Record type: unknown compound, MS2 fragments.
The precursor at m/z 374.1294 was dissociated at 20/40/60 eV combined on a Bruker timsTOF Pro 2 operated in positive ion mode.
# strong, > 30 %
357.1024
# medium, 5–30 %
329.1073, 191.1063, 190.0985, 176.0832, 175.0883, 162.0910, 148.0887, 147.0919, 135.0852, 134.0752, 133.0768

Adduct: [M+H]+
Precursor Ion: C17H20N5O3S+
Neutral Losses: H3N (ammonia) to 357.1024
Formula: C17H19N5O3S
Rdbe: 11
Smiles: Cn1cc(C(N)=O)c(C2CCCN(S(=O)(=O)c3ccccc3C#N)C2)n1
Name: 3-[1-(2-cyanobenzenesulfonyl)piperidin-3-yl]-1-methyl-1H-pyrazole-4-carboxamide
